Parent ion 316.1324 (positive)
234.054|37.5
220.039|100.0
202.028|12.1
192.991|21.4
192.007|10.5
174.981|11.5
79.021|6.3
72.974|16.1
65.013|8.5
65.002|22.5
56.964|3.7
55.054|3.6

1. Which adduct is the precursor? [M+H]+
2. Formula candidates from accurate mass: C13H21N3O4S (-0.5 ppm), C16H17F4NO (+1.6 ppm), C13H19ClFN5O (-3.5 ppm); 21 CHNOPSFCl formulas within 5 ppm
3. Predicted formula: C13H21N3O4S
4. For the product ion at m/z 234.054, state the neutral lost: C6H10
5. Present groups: ester, methoxy, sulfonamide, pyrazole
6. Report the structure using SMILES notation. CCN(C1CCCCC1)S(=O)(=O)c1cc(C(=O)OC)n[nH]1
7. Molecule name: methyl 5-[cyclohexyl(ethyl)sulfamoyl]-1H-pyrazole-3-carboxylate
8. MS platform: Orbitrap ID-X, MSn scans merged into one pseudo-MS2
9. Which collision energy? merged NCE 15/20/40/60
